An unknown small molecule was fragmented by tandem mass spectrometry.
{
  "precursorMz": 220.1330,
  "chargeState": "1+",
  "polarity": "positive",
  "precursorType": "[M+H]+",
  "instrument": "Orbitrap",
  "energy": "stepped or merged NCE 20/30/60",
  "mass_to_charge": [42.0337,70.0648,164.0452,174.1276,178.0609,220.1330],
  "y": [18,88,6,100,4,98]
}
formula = C13H17NO2
smiles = CN1CCC(c2ccccc2)CC1C(=O)O
